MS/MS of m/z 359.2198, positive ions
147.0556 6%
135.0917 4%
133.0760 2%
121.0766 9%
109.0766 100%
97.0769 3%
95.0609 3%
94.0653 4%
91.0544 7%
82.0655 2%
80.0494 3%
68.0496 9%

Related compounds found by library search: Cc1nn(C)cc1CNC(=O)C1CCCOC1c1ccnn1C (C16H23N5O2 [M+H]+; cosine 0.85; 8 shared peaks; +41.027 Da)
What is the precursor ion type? [M+H]+
So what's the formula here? C18H26N6O2
Major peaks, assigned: 121.0766 C7H9N2+, 109.0766 C6H9N2+, 68.0496 C4H6N+
Structure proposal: n1c(C)c(CNC(=O)C2CCC(=O)N(CC)C2c2ccnn2C)cn1C
Instrument: Bruker timsTOF Pro 2
Which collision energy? 60 eV
Collision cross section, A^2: 183.3
